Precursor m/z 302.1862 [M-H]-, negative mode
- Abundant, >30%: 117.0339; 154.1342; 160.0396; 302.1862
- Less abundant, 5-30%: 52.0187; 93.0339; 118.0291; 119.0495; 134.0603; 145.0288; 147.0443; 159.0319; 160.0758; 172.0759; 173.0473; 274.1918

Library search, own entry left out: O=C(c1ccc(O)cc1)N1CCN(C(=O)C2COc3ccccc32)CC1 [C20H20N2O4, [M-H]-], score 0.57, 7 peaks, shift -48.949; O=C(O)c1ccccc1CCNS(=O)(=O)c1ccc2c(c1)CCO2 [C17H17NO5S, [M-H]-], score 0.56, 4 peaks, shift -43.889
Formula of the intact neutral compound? C17H25N3O2
Fragmentation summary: 173.0473 C10H7NO2-; 172.0759 C11H10NO-; 160.0758 C10H10NO-; 160.0396 C9H6NO2-; 134.0603 C8H8NO-; 119.0495 C8H7O-; 117.0339 C8H5O-; 52.0187 C3H2N-
Predicted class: Coumarins and derivatives
Write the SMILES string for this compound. CN(C)CCCNCCCNc1cc(=O)oc2ccccc12
Compound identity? 4-[(3-{[3-(dimethylamino)propyl]amino}propyl)amino]-2H-chromen-2-one
Instrument: Orbitrap ID-X
Energy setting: NCE 45%
